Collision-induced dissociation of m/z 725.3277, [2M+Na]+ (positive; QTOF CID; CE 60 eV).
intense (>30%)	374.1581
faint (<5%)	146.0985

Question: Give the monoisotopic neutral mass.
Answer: 351.1695
Question: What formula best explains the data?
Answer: C19H21N5O2
Question: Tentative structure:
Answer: Cc1oc(-c2cnn(C)c2)nc1C(=O)NC1CN(C)Cc2ccccc21
